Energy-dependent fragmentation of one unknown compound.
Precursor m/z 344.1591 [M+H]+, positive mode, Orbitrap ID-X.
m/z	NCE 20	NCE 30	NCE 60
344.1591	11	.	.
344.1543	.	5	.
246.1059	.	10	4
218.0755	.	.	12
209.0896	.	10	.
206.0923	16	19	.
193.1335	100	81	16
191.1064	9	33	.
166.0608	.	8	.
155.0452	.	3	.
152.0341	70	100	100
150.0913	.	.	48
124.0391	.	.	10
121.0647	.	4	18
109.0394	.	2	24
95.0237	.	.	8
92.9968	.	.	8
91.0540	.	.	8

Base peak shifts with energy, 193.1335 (C11H17N2O+) first, then 152.0341 (C7H6NO3+) at the top of the ramp.
Top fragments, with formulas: 206.0923 C10H12N3O2+, 193.1335 C11H17N2O+, 152.0341 C7H6NO3+, 150.0913 C9H12NO+, 124.0391 C6H6NO2+, 121.0647 C8H9O+, 109.0394 C5H5N2O+
Write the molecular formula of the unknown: C18H21N3O4
Structural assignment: COc1cccc(N2CCN(C(=O)c3c[nH]c(=O)cc3OC)CC2)c1
